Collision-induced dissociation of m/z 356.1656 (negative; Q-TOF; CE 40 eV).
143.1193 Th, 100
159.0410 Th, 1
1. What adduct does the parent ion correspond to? [M+HCOO]-
2. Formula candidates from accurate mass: C15H22F5N (+0.5 ppm), C15H25N3O2S (+2.1 ppm), C10H20F3N7O (-2.4 ppm); 25 CHNOPSFCl formulas within 10 ppm
3. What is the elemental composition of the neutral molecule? C15H25N3O2S
4. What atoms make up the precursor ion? C16H26N3O4S-
5. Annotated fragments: 143.1193 C7H15N2O-
6. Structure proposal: CCc1ccc(CNC(=O)NC(C)C(=O)NC(C)CC)s1
